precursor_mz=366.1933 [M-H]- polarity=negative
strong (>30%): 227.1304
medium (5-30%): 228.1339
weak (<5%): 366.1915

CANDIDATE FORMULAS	C20H25N5O2 (-0.7 ppm), C12H29N7O4S (+1.1 ppm), C18H30N3O3P (-5.2 ppm), C14H30ClN5O4 (+5.3 ppm), C23H29NOS (+9.8 ppm); 33 CHNOPSFCl formulas within 10 ppm
FORMULA	C20H25N5O2
FRAGMENTS	227.1304 C13H15N4-
GROUPS	amide; lactam; benzene ring; piperidine
SMILES	O=C1CCC(CCC(=O)N2CCC(c3nc(-c4ccccc4)n[nH]3)CC2)N1
INSTRUMENT	Bruker timsTOF Pro 2
COLLISION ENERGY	40 eV
CCS	207.2
